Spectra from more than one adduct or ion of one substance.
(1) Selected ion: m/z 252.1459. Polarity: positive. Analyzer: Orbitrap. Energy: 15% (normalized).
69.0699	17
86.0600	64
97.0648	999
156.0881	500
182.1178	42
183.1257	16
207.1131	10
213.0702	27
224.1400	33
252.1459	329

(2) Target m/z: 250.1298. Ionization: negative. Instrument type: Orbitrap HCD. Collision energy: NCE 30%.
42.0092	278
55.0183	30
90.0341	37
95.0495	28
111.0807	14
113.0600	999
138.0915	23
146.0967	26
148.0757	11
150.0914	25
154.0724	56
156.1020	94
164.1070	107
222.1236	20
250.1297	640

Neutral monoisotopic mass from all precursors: 251.1386 from 252.1459 as [M+H]+, 251.1371 from 250.1298 as [M-H]-.
Q: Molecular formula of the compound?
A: C11H17N5O2
Q: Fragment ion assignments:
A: from the [M-H]- precursor, 164.1070 C10H14NO-; 156.1020 C8H14NO2-; 154.0724 C5H8N5O-; 113.0600 C6H9O2-; 90.0341 C6H4N-
Q: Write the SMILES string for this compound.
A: CC1(C)CC1C(=O)N1CCOC(c2nn[nH]n2)C1
Q: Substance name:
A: 4-[(1S)-2,2-dimethylcyclopropanecarbonyl]-2-(1H-1,2,3,4-tetrazol-5-yl)morpholine
